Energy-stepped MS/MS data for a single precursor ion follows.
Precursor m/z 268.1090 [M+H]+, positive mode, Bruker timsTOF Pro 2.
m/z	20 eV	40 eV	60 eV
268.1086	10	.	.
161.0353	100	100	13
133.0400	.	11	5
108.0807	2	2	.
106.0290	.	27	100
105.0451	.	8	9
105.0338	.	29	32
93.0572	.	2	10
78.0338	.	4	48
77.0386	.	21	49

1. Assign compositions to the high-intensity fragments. 161.0353 C8H5N2O2+, 133.0400 C7H5N2O+, 105.0338 C7H5O+, 77.0386 C6H5+
2. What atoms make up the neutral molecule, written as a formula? C15H13N3O2
3. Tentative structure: CN(C(=O)c1cc(-c2ccco2)[nH]n1)c1ccccc1
